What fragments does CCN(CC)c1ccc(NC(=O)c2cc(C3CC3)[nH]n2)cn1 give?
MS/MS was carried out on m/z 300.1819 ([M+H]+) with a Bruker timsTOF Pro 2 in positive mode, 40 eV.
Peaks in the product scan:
109.065 (0.08), 122.073 (0.11), 135.056 (0.39),
164.083 (0.08), 228.102 (0.09), 229.110 (0.15),
243.113 (0.14), 256.120 (1.00)
Collision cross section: 180.8
